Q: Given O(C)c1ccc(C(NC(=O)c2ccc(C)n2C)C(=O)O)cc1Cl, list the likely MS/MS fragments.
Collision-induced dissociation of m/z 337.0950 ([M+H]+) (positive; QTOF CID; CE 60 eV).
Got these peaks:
peak_mz = 93.0599 94.0674 108.0582 122.0609 149.0239
Rel. Int. = 11.0 9.4 8.5 100.0 7.2
ion = - - - [C7H8NO+] [C8H5O3+]
CCS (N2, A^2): 253.5
